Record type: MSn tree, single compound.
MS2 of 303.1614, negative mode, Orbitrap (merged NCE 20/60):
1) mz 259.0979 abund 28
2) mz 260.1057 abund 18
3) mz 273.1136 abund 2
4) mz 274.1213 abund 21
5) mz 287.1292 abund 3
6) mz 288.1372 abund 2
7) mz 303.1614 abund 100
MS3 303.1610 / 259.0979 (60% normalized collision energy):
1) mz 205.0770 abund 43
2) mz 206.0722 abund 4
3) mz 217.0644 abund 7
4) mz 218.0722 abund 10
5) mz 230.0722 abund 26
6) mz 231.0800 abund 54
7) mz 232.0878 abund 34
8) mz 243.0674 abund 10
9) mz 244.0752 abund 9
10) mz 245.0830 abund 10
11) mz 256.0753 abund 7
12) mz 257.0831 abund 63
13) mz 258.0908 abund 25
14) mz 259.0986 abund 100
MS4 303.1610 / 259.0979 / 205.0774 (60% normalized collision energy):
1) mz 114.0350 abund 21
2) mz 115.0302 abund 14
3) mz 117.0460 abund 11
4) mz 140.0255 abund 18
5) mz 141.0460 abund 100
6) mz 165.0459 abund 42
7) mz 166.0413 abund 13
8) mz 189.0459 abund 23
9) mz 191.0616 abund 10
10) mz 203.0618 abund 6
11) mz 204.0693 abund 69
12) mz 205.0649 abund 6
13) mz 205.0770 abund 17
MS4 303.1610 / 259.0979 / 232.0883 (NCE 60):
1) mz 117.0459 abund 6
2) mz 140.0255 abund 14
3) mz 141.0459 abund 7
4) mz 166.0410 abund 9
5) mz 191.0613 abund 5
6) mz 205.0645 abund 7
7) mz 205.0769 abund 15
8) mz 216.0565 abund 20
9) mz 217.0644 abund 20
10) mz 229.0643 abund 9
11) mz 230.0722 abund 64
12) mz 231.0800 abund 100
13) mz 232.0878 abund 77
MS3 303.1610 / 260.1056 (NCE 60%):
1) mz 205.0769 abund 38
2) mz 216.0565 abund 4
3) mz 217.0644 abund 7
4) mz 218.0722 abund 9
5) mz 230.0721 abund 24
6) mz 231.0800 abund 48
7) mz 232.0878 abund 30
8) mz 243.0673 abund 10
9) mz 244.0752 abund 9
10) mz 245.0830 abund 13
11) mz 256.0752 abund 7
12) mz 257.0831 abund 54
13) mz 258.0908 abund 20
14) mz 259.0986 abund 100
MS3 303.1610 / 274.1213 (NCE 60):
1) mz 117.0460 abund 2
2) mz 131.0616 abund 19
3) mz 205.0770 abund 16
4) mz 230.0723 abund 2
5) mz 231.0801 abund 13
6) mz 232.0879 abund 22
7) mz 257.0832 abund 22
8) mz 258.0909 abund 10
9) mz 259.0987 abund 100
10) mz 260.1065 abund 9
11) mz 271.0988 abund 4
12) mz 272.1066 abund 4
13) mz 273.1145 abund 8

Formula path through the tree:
C19H19N4-, minus C3H8 gives C16H11N4-, minus C2H2N2 gives C14H9N2-
C19H19N4-, minus C3H8 gives C16H11N4-, minus CHN gives C15H10N3-
C19H19N4-, minus C3H7 gives C16H12N4-
C19H19N4-, minus C2H5 gives C17H14N4-
adduct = [M-H]-
formula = C19H20N4
smiles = CCCc1nc2c(C)cc(-c3nc4ccccc4n3C)cc2[nH]1
